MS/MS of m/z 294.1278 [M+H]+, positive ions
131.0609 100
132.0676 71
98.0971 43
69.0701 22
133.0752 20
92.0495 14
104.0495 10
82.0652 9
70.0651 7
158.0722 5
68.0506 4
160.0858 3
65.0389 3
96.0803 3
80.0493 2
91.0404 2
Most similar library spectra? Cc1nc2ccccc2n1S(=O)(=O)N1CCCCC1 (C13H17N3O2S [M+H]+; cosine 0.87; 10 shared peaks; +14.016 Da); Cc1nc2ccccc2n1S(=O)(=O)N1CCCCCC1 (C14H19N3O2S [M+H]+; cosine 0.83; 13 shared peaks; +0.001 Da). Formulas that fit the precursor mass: C14H19N3O2S (+2.5 ppm), C12H24NO3PS (-3.2 ppm), C13H21ClFNO3 (+3.8 ppm), C12H21FNO4P (+4.4 ppm), C15H20NO3P (+8.3 ppm); 27 CHNOPSFCl formulas within 10 ppm. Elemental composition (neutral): C14H19N3O2S. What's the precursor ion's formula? C14H20N3O2S+. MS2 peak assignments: 133.0752 C8H9N2+, 132.0676 C8H8N2+, 131.0609 C8H7N2+, 98.0971 C6H12N+, 82.0652 C5H8N+, 70.0651 C4H8N+, 69.0701 C5H9+, 68.0506 C4H6N+. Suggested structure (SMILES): Cc1nc2ccccc2n1S(=O)(=O)N1CCC(C)CC1. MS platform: Bruker timsTOF Pro 2. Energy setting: 60 eV. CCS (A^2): 162.2.
